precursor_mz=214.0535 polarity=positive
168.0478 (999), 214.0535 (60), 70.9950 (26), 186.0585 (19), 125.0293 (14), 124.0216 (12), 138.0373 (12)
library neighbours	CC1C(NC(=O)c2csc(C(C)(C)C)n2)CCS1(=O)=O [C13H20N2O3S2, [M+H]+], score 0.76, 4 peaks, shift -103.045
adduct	[M+H]+
formula	C9H11NO3S
fragments	168.0478 C8H10NOS+
smiles	C(=O)(O)Cc1csc(C2CCOC2)n1
instrument	Orbitrap ID-X
collision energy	NCE 30%
